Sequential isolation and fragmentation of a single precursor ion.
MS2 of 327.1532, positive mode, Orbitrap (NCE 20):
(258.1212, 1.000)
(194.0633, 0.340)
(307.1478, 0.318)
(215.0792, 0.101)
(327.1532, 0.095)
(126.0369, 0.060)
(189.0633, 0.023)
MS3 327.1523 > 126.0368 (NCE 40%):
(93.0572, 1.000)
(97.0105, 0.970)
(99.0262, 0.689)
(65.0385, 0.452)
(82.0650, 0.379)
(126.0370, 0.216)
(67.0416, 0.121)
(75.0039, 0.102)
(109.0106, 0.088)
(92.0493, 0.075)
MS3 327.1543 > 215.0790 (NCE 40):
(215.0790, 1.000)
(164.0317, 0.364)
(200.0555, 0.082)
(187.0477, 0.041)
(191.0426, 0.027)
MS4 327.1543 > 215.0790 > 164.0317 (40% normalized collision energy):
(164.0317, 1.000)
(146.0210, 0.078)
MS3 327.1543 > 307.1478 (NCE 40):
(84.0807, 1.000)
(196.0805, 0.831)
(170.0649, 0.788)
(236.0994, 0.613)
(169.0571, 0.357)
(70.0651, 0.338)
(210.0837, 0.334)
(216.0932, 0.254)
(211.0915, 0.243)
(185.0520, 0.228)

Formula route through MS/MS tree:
C14H18F3N6+ -(C4H8N4)-> C10H10F3N2+ -(CH6FN)-> C9H4F2N+
C14H18F3N6+ -(FH)-> C14H17F2N6+
adduct: [M+H]+
formula: C14H17F3N6
smiles: FC(F)(F)c1ccc(N2CCN(CCn3ccnn3)CC2)nc1
name: 1-[2-(1H-1,2,3-triazol-1-yl)ethyl]-4-[5-(trifluoromethyl)pyridin-2-yl]piperazine
